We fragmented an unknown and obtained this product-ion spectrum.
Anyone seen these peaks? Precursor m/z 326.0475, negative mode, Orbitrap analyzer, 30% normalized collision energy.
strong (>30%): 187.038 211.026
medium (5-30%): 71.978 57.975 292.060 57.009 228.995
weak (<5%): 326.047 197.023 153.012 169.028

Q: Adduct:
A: [M-H]-
Q: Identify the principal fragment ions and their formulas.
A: 228.995 C7H6ClN4OS-; 71.978 CN2S-; 57.975 CNS-; 57.009 CHN2O-
Q: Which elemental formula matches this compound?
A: C12H14ClN5O2S
Q: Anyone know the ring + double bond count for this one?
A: 8
Q: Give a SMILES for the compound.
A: Cc1c(Cl)c(C(=O)NNC(=S)NCc2ccco2)nn1C
